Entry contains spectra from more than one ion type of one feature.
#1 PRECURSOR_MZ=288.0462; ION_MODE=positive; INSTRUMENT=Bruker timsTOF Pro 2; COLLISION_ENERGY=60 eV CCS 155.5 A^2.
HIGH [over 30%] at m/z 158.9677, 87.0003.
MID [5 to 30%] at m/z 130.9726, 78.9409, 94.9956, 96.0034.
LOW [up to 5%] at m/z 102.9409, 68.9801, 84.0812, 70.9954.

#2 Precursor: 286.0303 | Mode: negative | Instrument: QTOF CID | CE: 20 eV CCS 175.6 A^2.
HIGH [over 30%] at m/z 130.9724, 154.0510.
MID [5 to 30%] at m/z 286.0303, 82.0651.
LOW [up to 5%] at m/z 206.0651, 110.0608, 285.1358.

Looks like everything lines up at 287.0389 from 288.0462 as [M+H]+; 287.0376 from 286.0303 as [M-H]- neutral.
Formula: C12H14ClNO3S
Fragments: from the [M-H]- precursor, 154.0510 C7H8NO3-, 130.9724 C5H4ClS-, 82.0651 C5H8N-
Smiles: Cc1csc(C(=O)N(C2CC2)C(C)C(=O)O)c1Cl
